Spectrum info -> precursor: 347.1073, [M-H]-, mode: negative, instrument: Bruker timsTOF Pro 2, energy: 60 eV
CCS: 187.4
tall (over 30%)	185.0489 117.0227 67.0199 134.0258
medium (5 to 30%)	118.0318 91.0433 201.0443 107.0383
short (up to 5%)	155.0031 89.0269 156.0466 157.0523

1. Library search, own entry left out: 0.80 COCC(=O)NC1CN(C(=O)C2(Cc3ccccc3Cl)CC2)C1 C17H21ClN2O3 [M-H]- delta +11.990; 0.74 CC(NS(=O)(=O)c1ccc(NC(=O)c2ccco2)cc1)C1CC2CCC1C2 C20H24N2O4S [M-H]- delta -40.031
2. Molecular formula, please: C17H20N2O4S
3. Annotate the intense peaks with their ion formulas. 185.0489 C11H7NO2-; 155.0031 C6H5NO2S-; 118.0318 C4H8NOS-; 117.0227 C7H3NO-; 91.0433 C6H5N-; 67.0199 C4H3O-
4. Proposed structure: CC1CCN(S(=O)(=O)c2ccc(NC(=O)c3ccco3)cc2)CC1
